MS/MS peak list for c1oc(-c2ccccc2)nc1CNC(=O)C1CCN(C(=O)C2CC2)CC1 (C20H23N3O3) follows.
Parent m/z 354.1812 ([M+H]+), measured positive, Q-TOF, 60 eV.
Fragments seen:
67.054 (0.03) = C5H7+
68.049 (0.02) = C4H6N+
69.034 (0.11) = C4H5O+
77.039 (0.12) = C6H5+
82.065 (0.02) = C5H8N+
84.081 (0.63) = C5H10N+
94.066 (0.14) = C6H8N+
103.055 (1.00)
105.034 (0.04) = C7H5O+
112.076 (0.70) = C6H10NO+
130.065 (0.15) = C9H8N+
158.061 (0.06) = C10H8NO+
Ion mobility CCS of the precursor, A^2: 179.0
